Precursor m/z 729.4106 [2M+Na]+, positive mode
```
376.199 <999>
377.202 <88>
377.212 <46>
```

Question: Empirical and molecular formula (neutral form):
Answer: C21H27N3O2
Question: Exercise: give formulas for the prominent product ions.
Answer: 376.199 C21H27N3NaO2+
Question: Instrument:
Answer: Bruker timsTOF Pro 2
Question: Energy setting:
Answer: 60 eV
Question: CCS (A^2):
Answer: 255.3
